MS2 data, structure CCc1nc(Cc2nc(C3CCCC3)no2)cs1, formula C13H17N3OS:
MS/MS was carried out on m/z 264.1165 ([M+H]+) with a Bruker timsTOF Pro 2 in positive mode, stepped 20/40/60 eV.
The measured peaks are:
HIGH, 30-100%: [126.038]
MID, 5-30%: [264.117	154.033	70.996	111.092]
LOW, 0-5%: [196.054]
